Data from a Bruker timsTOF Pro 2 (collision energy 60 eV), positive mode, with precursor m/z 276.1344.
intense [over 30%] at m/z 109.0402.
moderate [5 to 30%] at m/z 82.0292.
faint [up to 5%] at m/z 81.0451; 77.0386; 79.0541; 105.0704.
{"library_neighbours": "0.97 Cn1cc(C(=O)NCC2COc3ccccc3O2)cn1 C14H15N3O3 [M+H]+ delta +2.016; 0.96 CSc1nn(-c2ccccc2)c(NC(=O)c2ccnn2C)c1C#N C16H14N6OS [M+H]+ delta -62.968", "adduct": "[M+H]+", "formula": "C14H17N3O3", "precursor_ion": "C14H18N3O3+", "smiles": "Cn1cc(C(=O)NCC(O)COc2ccccc2)cn1"}
